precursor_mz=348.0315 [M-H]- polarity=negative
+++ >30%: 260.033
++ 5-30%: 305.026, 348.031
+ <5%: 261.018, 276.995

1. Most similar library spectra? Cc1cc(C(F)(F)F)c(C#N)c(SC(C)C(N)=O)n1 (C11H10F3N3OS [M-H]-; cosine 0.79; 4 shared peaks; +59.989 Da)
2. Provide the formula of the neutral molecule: C14H12ClN5O2S
3. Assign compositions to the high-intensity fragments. 305.026 C13H10ClN4OS-
4. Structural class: Pyrazoles
5. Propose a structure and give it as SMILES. CC(Sc1nc2c(cnn2-c2cccc(Cl)c2)c(=O)[nH]1)C(N)=O
6. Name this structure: HS38
7. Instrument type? Orbitrap ID-X
8. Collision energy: NCE 20
